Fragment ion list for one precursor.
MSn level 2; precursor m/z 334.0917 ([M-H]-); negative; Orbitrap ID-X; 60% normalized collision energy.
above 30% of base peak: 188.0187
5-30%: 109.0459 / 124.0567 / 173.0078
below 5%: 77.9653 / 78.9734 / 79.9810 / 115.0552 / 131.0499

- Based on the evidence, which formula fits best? C17H18FNO3S
- Predicted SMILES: c12ccccc1CC(O)(CNS(=O)(=O)c1ccc(F)cc1C)C2
